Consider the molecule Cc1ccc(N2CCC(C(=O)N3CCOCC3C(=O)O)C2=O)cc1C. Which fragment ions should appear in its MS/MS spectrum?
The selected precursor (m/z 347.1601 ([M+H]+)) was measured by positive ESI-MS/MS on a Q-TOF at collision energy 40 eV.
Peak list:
above 30% of base peak: [188.108 216.103]
5-30%: [86.060 132.081 146.061 160.077 160.112 301.156]
below 5%: [105.070 132.066 134.097 144.081 145.089 146.097 170.097 173.083]
Ion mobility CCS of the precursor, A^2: 184.8
